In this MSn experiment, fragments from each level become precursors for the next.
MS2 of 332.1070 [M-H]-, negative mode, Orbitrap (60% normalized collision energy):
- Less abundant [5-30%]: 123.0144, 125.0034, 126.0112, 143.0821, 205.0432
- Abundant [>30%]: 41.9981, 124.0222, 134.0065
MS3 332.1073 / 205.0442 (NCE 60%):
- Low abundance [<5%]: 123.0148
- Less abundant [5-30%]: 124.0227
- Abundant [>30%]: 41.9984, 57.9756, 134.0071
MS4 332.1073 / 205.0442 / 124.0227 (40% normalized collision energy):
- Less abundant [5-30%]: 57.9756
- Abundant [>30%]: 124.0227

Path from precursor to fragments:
C16H18N3O3S-, minus C6H9NO2 gives C10H9N2OS-
{"formula": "C16H19N3O3S", "smiles": "NC(=O)C1(O)CCN(C(=O)CCc2nc3ccccc3s2)CC1", "name": "1-[3-(1,3-benzothiazol-2-yl)propanoyl]-4-hydroxypiperidine-4-carboxamide"}
